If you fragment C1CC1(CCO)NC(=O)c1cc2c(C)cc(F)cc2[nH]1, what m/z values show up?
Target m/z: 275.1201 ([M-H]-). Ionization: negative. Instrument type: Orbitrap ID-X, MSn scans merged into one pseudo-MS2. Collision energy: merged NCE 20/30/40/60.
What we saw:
**DOMINANT (>30%)** 148.057, 245.110
**INTERMEDIATE (5-30%)** 147.049, 128.051
**MINOR (<5%)** 275.120, 133.033
